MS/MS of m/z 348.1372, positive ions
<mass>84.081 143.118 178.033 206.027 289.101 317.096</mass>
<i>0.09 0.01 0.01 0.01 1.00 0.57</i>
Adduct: [M+H]+
Formula: C17H21N3O3S
Fragments: 317.096 C16H17N2O3S+; 289.101 C15H17N2O2S+; 84.081 C5H10N+
Neutral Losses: CH5N (methylamine) to 317.096
Rdbe: 9
Smiles: CNC(=O)C1CCCCN1C(=O)Cc1nc(-c2ccsc2)oc1C
Instrument: Orbitrap ID-X
Collision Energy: 20% (normalized)
